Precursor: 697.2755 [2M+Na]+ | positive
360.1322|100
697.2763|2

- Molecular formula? C19H19N3O3
- Product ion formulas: 360.1322 C19H19N3NaO3+
- Which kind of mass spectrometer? Bruker timsTOF Pro 2
- CE: 20 eV
- Collision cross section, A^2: 266.3
